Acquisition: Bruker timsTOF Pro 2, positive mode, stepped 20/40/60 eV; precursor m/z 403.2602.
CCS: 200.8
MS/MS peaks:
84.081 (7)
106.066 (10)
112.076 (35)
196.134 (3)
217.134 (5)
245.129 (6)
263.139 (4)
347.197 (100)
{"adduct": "[M+H]+", "formula": "C23H34N2O4", "smiles": "CC(C)(C)OC(=O)C(NC(=O)C1CCN(C(=O)C(C)(C)C)CC1)c1ccccc1", "name": "tert-butyl (2S)-2-{[1-(2,2-dimethylpropanoyl)piperidin-4-yl]formamido}-2-phenylacetate"}
